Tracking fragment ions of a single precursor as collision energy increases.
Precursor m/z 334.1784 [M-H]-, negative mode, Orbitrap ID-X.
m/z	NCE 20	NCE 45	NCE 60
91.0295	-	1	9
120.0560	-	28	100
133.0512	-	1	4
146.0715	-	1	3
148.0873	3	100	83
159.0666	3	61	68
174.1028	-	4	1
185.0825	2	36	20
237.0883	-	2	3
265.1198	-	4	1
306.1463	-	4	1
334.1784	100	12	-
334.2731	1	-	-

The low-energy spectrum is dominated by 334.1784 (C18H20N7-), the high-energy spectrum by 120.0560 (C6H6N3-).
formula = C18H21N7
smiles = c1nc(C2CCC2)cc(N2CCN(c3ncnc4cc[nH]c34)CC2)n1
